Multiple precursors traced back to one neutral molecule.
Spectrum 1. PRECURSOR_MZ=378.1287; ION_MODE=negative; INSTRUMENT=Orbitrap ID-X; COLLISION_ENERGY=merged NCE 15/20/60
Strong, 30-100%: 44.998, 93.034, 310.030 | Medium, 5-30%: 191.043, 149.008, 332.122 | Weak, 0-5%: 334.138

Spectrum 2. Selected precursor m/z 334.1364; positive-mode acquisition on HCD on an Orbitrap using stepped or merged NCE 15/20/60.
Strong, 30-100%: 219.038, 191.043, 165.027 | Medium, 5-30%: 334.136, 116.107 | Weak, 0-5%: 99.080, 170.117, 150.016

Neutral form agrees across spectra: 333.1305 from 378.1287 as [M+HCOO]-, 333.1291 from 334.1364 as [M+H]+.
FORMULA	C14H18F3N3O3
FRAGMENTS	from the [M+HCOO]- precursor, 334.138 C14H19F3N3O3-; 332.122 C14H17F3N3O3-; 93.034 C6H5O-
SMILES	CC(C(=O)NCC1CCOCC1)n1nc(C(F)(F)F)ccc1=O
